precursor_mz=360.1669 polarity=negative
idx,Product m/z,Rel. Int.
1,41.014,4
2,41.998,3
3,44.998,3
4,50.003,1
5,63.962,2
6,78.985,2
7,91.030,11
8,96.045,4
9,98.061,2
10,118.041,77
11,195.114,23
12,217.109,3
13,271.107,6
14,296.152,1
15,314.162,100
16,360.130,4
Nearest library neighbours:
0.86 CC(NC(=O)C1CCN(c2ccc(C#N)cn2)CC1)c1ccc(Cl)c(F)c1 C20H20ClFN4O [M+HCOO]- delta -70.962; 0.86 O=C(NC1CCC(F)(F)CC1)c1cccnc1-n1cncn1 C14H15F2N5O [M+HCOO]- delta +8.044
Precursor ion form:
[M+HCOO]-
Q: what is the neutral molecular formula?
C16H21N5O2
Product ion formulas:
314.162 C16H20N5O2-; 217.109 C11H13N4O-; 195.114 C10H15N2O2-; 118.041 C6H4N3-; 96.045 C5H6NO-; 41.998 CNO-; 41.014 CHN2-
Losses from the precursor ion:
CH2O2 (formic acid from the adduct) to 314.162
Which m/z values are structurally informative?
41.998 = cyanate
Q: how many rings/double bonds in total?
9
SMILES:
CC(C)C(NC(=O)C1CCCC(=O)N1)c1nnc2ccccn12
Instrument:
Orbitrap ID-X, MSn scans merged into one pseudo-MS2
Energy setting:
NCE 15/20/40/60 merged
